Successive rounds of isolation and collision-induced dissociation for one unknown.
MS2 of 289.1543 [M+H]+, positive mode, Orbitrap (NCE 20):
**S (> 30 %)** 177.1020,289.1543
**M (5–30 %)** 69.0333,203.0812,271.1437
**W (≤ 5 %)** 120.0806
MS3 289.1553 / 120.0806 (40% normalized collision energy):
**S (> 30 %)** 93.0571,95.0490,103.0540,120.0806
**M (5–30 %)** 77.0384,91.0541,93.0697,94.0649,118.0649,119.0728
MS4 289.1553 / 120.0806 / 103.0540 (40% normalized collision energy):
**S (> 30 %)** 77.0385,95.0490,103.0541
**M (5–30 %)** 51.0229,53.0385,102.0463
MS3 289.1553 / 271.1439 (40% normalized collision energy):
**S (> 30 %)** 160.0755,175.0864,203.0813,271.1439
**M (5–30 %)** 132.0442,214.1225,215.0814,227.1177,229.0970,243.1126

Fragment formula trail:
C16H21N2O3+, minus C8H11NO3 gives C8H10N+, minus H3N gives C8H7+
C16H21N2O3+, minus H2O gives C16H19N2O2+
Best-fit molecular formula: C16H20N2O3. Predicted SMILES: CC1OCCC1C(=O)Nc1ccc2c(c1)C(=O)N(C)CC2.
